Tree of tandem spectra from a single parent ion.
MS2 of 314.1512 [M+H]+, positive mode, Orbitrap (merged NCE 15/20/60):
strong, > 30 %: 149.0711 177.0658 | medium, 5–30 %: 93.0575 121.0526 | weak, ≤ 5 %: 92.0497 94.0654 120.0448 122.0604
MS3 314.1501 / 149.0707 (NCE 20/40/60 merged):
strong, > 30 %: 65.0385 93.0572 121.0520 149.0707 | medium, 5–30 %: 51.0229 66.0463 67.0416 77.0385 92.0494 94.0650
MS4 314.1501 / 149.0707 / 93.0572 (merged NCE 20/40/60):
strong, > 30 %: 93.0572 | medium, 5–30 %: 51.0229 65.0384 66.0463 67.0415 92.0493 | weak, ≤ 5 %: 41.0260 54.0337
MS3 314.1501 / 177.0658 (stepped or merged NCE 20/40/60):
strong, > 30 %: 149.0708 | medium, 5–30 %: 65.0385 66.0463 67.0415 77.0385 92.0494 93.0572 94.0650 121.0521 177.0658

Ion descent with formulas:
C17H20N3O3+, minus C9H11NO2 gives C8H9N2O+, minus C2H2NO gives C6H7N+
C17H20N3O3+, minus C8H11NO gives C9H9N2O2+
Deduce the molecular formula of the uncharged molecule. C17H19N3O3. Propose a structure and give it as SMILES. CCOc1ccccc1NC(=O)Cn1nc(C2CC2)ccc1=O.
